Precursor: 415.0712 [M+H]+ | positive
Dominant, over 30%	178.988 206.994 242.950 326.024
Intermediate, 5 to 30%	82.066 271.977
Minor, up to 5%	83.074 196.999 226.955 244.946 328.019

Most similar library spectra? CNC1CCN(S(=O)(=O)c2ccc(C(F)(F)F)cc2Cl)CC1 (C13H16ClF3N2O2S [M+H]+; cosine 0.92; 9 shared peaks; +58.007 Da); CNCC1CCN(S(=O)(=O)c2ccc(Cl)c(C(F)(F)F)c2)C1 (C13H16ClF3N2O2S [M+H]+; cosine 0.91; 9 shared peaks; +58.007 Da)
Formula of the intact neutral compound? C15H18ClF3N2O4S
Top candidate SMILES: CCONC(=O)C1CCN(S(=O)(=O)c2ccc(Cl)c(C(F)(F)F)c2)CC1
MS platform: Bruker timsTOF Pro 2
Which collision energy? 40 eV
Collision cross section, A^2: 185.8
